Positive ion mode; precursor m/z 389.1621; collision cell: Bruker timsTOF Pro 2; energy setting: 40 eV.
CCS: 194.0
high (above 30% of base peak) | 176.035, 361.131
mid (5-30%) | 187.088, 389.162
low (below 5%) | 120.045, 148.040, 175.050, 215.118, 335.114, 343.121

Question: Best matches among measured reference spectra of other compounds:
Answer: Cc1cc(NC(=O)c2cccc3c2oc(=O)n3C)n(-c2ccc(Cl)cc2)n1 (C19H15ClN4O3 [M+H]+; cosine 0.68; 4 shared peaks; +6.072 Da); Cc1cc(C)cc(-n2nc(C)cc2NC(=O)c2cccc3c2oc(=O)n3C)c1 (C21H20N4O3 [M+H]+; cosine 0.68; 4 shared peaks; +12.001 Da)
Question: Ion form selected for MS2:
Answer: [M+H]+
Question: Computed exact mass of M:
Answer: 388.1535
Question: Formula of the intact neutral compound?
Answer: C22H20N4O3
Question: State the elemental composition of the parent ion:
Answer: C22H21N4O3+
Question: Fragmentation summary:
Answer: 361.131 C20H17N4O3+, 176.035 C9H6NO3+, 120.045 C7H6NO+
Question: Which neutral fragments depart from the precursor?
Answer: C2H4 (ethylene) to 361.131
Question: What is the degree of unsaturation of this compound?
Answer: 15
Question: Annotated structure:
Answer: Cn1c(=O)oc2c(C(=O)Nc3cc(C4CCC4)nn3-c3ccccc3)cccc21
